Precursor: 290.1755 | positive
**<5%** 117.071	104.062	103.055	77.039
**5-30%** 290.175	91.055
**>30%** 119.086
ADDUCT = [M+H]+
FORMULA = C17H23NO3
PRECURSOR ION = C17H24NO3+
FRAGMENTS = 119.086 C9H11+, 117.071 C9H9+, 104.062 C8H8+, 91.055 C7H7+, 77.039 C6H5+
DIAGNOSTIC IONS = 91.055 = benzyl/tropylium; 77.039 = phenyl
SMILES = Cc1ccc(CN(C(=O)C2COCCO2)C2CC2)cc1C
INSTRUMENT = Bruker timsTOF Pro 2
COLLISION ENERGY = stepped 20/40/60 eV
CCS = 168.6
